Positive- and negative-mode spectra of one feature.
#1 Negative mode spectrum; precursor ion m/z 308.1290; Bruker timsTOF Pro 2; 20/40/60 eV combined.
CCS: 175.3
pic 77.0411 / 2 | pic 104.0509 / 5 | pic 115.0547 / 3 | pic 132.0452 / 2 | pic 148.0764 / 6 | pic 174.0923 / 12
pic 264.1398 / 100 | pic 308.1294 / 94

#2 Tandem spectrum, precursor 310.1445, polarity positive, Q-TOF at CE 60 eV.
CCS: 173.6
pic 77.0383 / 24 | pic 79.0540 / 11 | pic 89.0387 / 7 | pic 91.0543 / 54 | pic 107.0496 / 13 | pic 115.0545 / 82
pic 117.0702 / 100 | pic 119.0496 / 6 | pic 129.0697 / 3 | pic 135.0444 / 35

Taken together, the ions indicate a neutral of 309.1363 from 308.1290 as [M-H]-; 309.1372 from 310.1445 as [M+H]+.
1. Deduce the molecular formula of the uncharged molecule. C19H19NO3
2. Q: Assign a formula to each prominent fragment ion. from the [M-H]- precursor, 264.1398 C18H18NO-, 174.0923 C11H12NO-, 148.0764 C9H10NO-, 115.0547 C9H7-, 104.0509 C7H6N-
3. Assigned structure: OC(=O)c1cccc(CNC(=O)CC2CCc3ccccc32)c1
